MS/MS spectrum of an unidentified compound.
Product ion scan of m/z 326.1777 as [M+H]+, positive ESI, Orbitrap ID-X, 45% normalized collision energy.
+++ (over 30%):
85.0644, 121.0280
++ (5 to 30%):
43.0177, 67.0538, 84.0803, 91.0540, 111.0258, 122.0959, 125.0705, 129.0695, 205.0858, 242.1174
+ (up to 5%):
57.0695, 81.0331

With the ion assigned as [M+H]+, the free molecule has mass 326.1777 - 1.0073 = 325.1704.
11 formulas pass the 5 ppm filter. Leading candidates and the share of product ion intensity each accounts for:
C12H28ClN5OS +0.4 ppm, 68%
C11H28N5O2PS +0.9 ppm, 46%
C17H27NO3S -2.3 ppm, 90%
C10H24FN7O2S +2.5 ppm, 49%
C17H24FNO4 +4.6 ppm, 86%
C17H27NO3S accounts for the largest share of fragment intensity and is selected (-2.3 ppm, RDBE 5).
Interpreting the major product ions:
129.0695 C10H9+, loss of C7H19NO3S
91.0540 C7H7+, loss of C10H21NO3S; benzyl/tropylium
57.0695 C4H9+, loss of C13H19NO3S; butyl cation
43.0177 C2H3O+, loss of C15H25NO2S
Likely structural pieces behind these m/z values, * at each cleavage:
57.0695 *CCCC
The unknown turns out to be butyl 2-isopropyl-4-(1-pyrrolidinylsulfonyl)phenyl ether; its formula is C17H27NO3S and its SMILES is CCCCOc1ccc(S(=O)(=O)N2CCCC2)cc1C(C)C.
